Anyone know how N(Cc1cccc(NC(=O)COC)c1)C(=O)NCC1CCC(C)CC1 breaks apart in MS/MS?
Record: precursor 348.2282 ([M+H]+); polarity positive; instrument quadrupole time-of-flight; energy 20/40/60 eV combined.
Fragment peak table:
intense (> 30 %): 69.0704 [C5H9+] 128.1444 [C8H18N+] 150.0924 [C9H12NO+] 178.0872 [C10H12NO2+] 195.1138 [C10H15N2O2+]. moderate (5–30 %): 91.0548 [C7H7+] 106.0661 [C7H8N+] 107.0735 [C7H9N+] 110.0734 111.1178 [C8H15+] 118.0660 [C8H8N+] 120.0818 [C8H10N+] 135.0684 [C8H9NO+] 348.2280 [C19H30N3O3+]. faint (≤ 5 %): 105.0706 146.0611 [C9H8NO+].
